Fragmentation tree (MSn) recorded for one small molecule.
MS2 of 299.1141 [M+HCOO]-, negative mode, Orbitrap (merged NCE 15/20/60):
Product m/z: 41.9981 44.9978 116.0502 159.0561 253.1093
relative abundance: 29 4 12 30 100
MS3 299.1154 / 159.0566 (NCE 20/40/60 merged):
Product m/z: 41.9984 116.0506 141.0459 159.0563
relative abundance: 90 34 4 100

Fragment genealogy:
C15H15N4O3-, minus C6H8N2O2 gives C9H7N2O-
1. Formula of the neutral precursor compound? C14H14N4O
2. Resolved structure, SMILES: Cc1cc(CNC(=O)c2cc3ccccc3[nH]2)n[nH]1
